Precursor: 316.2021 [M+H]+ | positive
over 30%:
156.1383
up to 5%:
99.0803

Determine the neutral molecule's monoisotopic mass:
315.1947
Possible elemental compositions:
C18H25N3O2 (+0.5 ppm), C8H23F2N9O2 (+1.7 ppm), C16H30NO3P (-4.8 ppm); 11 CHNOPSFCl formulas within 5 ppm
Neutral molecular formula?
C18H25N3O2
Determine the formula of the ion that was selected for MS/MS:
C18H26N3O2+
Degree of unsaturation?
8
Top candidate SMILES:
Cc1cccc(-c2nnc(C(C)N(C)CC3CCOCC3)o2)c1
Molecule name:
methyl({1-[5-(3-methylphenyl)-1,3,4-oxadiazol-2-yl]ethyl})[(oxan-4-yl)methyl]amine
Which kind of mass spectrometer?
Orbitrap ID-X
Which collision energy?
20% (normalized)
